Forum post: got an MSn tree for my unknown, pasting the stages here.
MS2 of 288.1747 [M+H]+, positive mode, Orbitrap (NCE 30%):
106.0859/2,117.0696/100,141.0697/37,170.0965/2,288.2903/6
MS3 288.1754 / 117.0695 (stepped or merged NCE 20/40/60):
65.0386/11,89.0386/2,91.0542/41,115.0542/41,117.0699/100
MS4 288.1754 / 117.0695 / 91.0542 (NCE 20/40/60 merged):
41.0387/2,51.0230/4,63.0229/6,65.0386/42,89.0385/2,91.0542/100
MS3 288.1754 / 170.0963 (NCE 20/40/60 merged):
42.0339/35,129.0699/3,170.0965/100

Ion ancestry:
C21H22N+, minus C12H13N gives C9H9+, minus C2H2 gives C7H7+
C21H22N+, minus C9H10 gives C12H12N+
Formula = C21H21N
Class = Naphthalenes
Smiles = CN(CC=Cc1ccccc1)Cc1cccc2ccccc12
Name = Naftifine
